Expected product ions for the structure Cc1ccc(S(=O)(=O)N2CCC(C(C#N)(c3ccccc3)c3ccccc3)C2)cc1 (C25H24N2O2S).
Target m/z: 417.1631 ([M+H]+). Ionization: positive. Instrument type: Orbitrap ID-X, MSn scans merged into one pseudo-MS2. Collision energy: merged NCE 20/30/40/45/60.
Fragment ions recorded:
65.0385	59
68.0493	54	C4H6N+
91.0541	73	C7H7+
119.0602	42
165.0699	50	C13H9+
167.0855	65	C13H11+
261.1385	52	C18H17N2+
417.1626	100	C25H25N2O2S+
